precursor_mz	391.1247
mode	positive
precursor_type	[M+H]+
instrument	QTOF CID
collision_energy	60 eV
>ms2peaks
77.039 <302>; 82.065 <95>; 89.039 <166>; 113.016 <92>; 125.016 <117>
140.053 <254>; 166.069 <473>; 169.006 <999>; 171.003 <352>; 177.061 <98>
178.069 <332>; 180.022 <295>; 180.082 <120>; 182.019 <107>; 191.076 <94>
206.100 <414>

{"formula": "C20H23ClN2O2S", "smiles": "O=C(O)c1cccc(Cl)c1CN1CCC(c2nc3c(s2)CCCC3)CC1"}
